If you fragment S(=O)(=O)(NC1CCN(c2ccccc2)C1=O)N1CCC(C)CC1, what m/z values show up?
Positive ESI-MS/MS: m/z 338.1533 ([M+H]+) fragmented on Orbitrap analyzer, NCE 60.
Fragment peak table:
42.034 ... 3;
55.054 ... 5;
56.049 ... 11;
79.054 ... 2;
98.096 ... 4;
100.112 ... 100;
104.049 ... 3;
106.065 ... 50
